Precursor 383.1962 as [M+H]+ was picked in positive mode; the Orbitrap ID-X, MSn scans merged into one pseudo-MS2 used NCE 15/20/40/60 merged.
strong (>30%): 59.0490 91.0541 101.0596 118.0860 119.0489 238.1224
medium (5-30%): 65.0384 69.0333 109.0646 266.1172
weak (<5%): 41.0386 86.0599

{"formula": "C22H26N2O4", "smiles": "COC(=O)CCCNC(=O)C(Cc1ccccc1)NC(=O)c1ccc(C)cc1"}
